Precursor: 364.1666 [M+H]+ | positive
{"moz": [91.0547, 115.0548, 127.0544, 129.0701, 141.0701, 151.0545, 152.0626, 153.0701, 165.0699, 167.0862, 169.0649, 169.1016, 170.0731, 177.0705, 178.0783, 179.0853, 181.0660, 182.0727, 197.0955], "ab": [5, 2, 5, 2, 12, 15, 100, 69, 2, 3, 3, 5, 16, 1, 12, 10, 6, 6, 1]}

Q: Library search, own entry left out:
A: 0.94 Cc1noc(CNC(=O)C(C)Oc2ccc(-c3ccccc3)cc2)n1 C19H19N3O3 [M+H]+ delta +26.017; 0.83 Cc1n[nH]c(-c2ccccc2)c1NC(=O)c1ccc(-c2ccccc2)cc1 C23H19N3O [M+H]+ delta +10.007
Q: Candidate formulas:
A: C18H22FN3O4 (-0.3 ppm), C21H21N3O3 (+2.8 ppm), C15H29ClF3NOS (-4.7 ppm); 68 CHNOPSFCl formulas within 10 ppm
Q: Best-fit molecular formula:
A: C21H21N3O3
Q: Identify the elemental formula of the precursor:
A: C21H22N3O3+
Q: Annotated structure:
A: CC(Oc1ccc(-c2ccccc2)cc1)C(=O)NCc1nc(C2CC2)no1
Q: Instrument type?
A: Bruker timsTOF Pro 2
Q: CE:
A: 60 eV
Q: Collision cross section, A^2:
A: 186.5
